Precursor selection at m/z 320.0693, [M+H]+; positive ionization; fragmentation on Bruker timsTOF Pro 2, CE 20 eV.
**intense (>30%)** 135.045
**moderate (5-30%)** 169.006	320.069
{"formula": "C16H14ClNO4", "smiles": "c1ccc(OC)c(C(=O)NCc2ccc3c(c2)OCO3)c1Cl"}
